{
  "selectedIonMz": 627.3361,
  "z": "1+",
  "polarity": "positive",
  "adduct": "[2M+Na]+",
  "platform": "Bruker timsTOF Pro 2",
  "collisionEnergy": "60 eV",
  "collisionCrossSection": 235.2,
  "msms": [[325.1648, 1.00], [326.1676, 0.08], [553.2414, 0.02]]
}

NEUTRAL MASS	302.1743
FORMULA	C16H22N4O2
